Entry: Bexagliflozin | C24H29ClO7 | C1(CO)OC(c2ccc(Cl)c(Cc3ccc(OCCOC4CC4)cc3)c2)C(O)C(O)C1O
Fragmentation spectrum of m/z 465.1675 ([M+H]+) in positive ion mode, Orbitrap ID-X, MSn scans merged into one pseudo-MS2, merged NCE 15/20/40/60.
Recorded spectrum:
BIG PEAKS (30-100%):
77.0385 [C6H5+] / 103.0541 [C8H7+] / 105.0698 [C8H9+] / 107.0490 [C7H7O+] / 133.0647 [C9H9O+] / 139.0308 [C8H8Cl+] / 151.0751 [C9H11O2+] / 167.0259 [C9H8ClO+]
